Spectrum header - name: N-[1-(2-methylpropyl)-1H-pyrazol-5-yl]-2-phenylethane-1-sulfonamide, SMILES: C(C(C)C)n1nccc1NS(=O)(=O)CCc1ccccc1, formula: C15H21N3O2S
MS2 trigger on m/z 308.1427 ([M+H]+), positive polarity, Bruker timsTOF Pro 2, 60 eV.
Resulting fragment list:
Big peaks (over 30%): m/z 77.039 [C6H5+]; 79.054 [C6H7+]; 103.054 [C8H7+]; 105.070 [C8H9+]
Mid-size peaks (5 to 30%): m/z 83.048; 96.056 [C4H6N3+]
Small peaks (up to 5%): m/z 130.008 [C3H4N3OS+]
Collision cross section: 166.9
